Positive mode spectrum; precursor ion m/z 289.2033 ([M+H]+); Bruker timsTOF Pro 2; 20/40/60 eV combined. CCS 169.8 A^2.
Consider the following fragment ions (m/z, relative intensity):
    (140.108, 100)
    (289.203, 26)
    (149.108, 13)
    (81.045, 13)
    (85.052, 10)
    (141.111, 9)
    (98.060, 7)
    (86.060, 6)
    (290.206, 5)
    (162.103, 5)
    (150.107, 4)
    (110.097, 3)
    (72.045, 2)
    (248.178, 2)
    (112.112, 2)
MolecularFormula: C16H24N4O. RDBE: 7. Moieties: tertiary amine, morpholine. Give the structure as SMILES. c1(C2CC2)nnc(CN2CCOCC2C2CC2)n1C1CC1.
